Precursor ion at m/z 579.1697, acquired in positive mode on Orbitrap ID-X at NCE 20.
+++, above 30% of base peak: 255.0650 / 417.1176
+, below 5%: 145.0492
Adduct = [M+H]+
Formula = C27H30O14
Fragments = 417.1176 C21H21O9+; 255.0650 C15H11O4+
Class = Phenylpropanoids and polyketides / Flavonoids
Smiles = O=c1cc(-c2ccccc2)oc2cc(OC3OC(COC4OC(CO)C(O)C(O)C4O)C(O)C(O)C3O)cc(O)c12
Name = Chrysin 7-O-beta-gentiobioside
